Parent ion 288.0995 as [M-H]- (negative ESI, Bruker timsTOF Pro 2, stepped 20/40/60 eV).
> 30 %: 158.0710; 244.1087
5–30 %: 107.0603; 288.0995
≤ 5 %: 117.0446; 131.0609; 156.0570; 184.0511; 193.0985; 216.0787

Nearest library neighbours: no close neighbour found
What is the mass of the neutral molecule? 289.1063
Formula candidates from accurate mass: C14H15N3O4 (+1.8 ppm), C12H12FN7O (-6.8 ppm), C8H20ClN3O6 (+9.4 ppm); 33 CHNOPSFCl formulas within 10 ppm
Molecular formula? C14H15N3O4
Which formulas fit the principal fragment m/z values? 244.1087 C13H14N3O2-; 216.0787 C11H10N3O2-; 184.0511 C10H6N3O-; 158.0710 C9H8N3-
Identify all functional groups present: carboxylic acid; amide; benzene ring; pyrazole
Best-matching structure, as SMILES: CCOCC(=O)Nc1cccc(-n2ccc(C(=O)O)n2)c1
